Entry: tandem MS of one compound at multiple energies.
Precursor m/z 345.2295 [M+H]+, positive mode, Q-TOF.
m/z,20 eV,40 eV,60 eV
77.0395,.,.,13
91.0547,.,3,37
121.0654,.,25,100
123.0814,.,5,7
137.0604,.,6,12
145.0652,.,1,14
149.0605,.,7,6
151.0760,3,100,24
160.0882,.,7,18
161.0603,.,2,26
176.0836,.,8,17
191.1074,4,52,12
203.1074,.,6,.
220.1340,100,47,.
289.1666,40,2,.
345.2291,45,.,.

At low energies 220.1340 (C13H18NO2+) dominates the spectrum; 121.0654 (C8H9O+) does so at high energies.
- Formula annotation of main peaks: 289.1666 C15H21N4O2+; 220.1340 C13H18NO2+; 191.1074 C12H15O2+; 161.0603 C10H9O2+; 160.0882 C9H10N3+; 151.0760 C9H11O2+; 145.0652 C10H9O+; 137.0604 C8H9O2+
- What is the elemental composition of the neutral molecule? C19H28N4O2
- Enter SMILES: COc1ccc(OC)c(C2CCCN2Cc2ncnn2C(C)(C)C)c1
- Which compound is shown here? 1-tert-butyl-5-{[2-(2,5-dimethoxyphenyl)pyrrolidin-1-yl]methyl}-1H-1,2,4-triazole
